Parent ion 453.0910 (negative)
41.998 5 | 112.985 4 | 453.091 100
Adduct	[M-H]-
Neutral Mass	454.0981
Formula	C18H22N4O6S2
Fragments	41.998 CNO-
Groups	amide, aniline nitrogen, sulfonamide, benzene ring, morpholine
Smiles	O1CCN(S(=O)(=O)c2cc(C(=O)NS(=O)(=O)N3CCc4ccccc43)n(C)c2)CC1
Instrument	Orbitrap ID-X
Collision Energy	stepped or merged NCE 20/45/60
